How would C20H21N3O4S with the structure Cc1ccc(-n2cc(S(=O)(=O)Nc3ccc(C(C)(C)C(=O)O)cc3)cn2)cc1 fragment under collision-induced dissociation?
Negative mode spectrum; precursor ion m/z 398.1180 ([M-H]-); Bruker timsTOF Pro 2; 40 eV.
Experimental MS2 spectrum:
mz,intensity
157.078,100
155.062,43
312.083,39
221.041,20
352.113,14
130.067,6
398.117,5
106.067,5
354.130,5
221.108,3
